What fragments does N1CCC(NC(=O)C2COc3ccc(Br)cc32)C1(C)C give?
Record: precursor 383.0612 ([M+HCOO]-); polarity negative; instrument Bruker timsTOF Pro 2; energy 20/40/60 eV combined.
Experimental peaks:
High, over 30%: 337.054 196.961 | Mid, 5 to 30%: 78.918 337.037 | Low, up to 5%: 210.939
